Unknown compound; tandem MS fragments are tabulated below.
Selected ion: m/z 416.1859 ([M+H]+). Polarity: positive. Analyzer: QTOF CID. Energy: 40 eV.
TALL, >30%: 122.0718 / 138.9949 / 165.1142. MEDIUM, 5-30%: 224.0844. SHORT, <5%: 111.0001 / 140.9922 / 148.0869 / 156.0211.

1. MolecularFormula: C21H26ClN5O2
2. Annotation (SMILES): CCC(C)C(NC(=O)c1ccc(Cl)cc1)C(=O)N1CCN(c2cnccn2)CC1
